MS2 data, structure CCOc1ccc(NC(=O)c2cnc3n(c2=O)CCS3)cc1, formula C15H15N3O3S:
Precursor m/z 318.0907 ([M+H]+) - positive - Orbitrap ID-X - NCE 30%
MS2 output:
abundant (>30%): [199.0172]
less abundant (5-30%): [181.0067 / 300.0804]
